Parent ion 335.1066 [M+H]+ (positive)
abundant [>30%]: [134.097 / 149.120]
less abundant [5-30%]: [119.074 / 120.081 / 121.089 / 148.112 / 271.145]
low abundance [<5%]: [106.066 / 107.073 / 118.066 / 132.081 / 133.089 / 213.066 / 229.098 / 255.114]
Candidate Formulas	C16H18N2O4S (+1.8 ppm), C12H25F2O2PS2 (-2.5 ppm), C18H20Cl2N2 (-3.1 ppm), C17H11FN6O (+4.4 ppm); 88 CHNOPSFCl formulas within 10 ppm
Formula	C16H18N2O4S
Smiles	CC(C)c1cccc(N(C)S(=O)(=O)c2cc(C(=O)O)ccn2)c1
Instrument	Bruker timsTOF Pro 2
Collision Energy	stepped 20/40/60 eV
Ccs	177.9
